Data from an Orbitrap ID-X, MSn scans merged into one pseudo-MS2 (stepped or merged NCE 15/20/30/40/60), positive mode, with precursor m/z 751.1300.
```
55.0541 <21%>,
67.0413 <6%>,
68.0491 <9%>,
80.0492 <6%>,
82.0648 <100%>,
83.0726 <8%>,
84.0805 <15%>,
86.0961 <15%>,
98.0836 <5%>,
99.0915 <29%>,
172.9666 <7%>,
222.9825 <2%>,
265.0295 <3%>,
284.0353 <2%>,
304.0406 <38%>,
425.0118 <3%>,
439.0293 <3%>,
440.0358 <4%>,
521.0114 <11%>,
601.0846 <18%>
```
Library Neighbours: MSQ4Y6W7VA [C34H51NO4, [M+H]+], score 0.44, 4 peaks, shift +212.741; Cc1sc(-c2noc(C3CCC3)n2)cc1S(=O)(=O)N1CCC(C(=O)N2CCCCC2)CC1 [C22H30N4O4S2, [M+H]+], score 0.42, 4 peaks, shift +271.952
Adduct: [M+H]+
Formula: C33H31Cl2F3N6O3S2
Fragments: 99.0915 C5H11N2+, 86.0961 C5H12N+, 84.0805 C5H10N+, 83.0726 C5H9N+, 82.0648 C5H8N+, 80.0492 C5H6N+, 68.0491 C4H6N+, 55.0541 C4H7+
Groups: amide, sulfonamide, benzene ring, piperidine, pyrrolidine, thiophene, pyrazole
Smiles: O=C(NN1CCCCC1)c1nn(-c2ccc(Cl)cc2Cl)c(-c2ccc(C#Cc3ccc(C(F)(F)F)cc3)s2)c1CNS(=O)(=O)N1CCCC1
Name: CB1-IN-1
